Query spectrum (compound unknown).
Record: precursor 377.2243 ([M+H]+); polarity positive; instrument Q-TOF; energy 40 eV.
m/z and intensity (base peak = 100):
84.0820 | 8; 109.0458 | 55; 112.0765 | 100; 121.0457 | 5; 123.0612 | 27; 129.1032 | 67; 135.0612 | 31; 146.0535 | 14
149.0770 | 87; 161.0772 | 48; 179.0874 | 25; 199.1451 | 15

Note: [M+H]+ assumed; M = 377.2243 - 1.0073 = 376.2170 Da.
Within 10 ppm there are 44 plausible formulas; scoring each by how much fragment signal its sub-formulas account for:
C21H29FN2O3 +2.1 ppm, 98%
C15H30FN6O2P +4.9 ppm, 88%
C14H26F2N8O2 +6.2 ppm, 88%
Preferred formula C21H29FN2O3 -- +2.1 ppm, RDBE 8, strongest fragment support.
Interpretation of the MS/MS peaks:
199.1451 C10H19N2O2+, loss of C11H11FO
179.0874 C11H12FO+, loss of C10H18N2O2
161.0772 C11H10F+, loss of C10H20N2O3
149.0770 C10H10F+, loss of C11H20N2O3
135.0612 C9H8F+, loss of C12H22N2O3
129.1032 C6H13N2O+, loss of C15H17FO2
123.0612 C8H8F+, loss of C13H22N2O3
112.0765 C6H10NO+, loss of C15H20FNO2
109.0458 C7H6F+, loss of C14H24N2O3; fluorobenzyl
Candidate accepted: CC(C)C(=O)N1CCC(C(=O)NC2(c3cccc(F)c3)CCOCC2)CC1, C21H29FN2O3.
